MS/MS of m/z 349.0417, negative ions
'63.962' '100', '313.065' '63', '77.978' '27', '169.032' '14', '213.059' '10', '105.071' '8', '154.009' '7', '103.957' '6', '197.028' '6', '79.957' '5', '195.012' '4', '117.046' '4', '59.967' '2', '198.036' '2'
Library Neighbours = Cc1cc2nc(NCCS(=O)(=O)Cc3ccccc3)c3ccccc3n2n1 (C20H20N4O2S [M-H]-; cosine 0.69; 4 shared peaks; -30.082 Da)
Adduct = [M+Cl]-
Formula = C16H14N2O3S
Groups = amide; sulfone; nitrile; benzene ring
Smiles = N#Cc1ccc(NC(=O)CS(=O)(=O)Cc2ccccc2)cc1
Instrument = Orbitrap ID-X, MSn scans merged into one pseudo-MS2
Collision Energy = stepped or merged NCE 15/20/40/60
